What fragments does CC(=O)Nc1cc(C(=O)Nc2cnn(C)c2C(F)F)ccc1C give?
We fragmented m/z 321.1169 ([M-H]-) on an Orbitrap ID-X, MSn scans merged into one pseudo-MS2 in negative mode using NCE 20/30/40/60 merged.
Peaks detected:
79.0302:382[C4H3N2-] 131.0615:419[C8H7N2-] 141.0459:85 169.0407:347 173.0720:182[C10H9N2O-] 197.0356:79 210.0673:88[C12H8N3O-] 224.0465:607 224.0703:102 238.0859:152 239.0937:762[C13H11N4O-] 251.0574:159 265.0730:451[C14H9N4O2-] 266.0807:586[C14H10N4O2-] 280.0965:999 281.1043:548[C15H13N4O2-]
